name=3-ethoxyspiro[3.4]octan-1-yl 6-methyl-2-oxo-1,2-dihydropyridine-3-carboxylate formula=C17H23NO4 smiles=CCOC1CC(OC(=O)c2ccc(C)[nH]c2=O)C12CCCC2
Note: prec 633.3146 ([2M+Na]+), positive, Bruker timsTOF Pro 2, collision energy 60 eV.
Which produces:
>30%: [176.0327]
5-30%: [79.0544 / 158.0220 / 204.0639 / 328.1524]
<5%: [107.0861]
Collision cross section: 264.1
